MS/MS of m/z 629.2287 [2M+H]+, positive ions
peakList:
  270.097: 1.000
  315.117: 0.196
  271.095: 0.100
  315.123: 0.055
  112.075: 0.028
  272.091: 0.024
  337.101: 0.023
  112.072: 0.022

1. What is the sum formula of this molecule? C14H19FN2O3S
2. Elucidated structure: Cc1cc(F)cc(S(=O)(=O)N(C)C2(C(N)=O)CCCC2)c1
3. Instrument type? Bruker timsTOF Pro 2
4. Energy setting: 20/40/60 eV combined
5. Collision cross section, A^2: 244.4
